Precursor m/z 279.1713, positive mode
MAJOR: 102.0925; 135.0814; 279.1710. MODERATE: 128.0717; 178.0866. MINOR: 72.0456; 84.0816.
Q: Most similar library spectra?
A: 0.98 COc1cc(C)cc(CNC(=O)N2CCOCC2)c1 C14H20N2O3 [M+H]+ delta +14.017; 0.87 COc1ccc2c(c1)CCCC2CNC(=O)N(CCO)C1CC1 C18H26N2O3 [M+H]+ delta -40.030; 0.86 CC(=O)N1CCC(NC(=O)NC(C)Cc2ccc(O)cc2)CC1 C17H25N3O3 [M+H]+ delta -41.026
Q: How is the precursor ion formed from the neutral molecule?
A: [M+H]+
Q: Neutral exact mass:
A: 278.1630
Q: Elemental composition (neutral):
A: C15H22N2O3
Q: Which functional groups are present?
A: methoxy; urea; benzene ring; morpholine
Q: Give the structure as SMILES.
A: COc1cc(C)cc(CNC(=O)N2CCOCC2C)c1
Q: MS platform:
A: Bruker timsTOF Pro 2
Q: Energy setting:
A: 20 eV
Q: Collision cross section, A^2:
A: 169.2
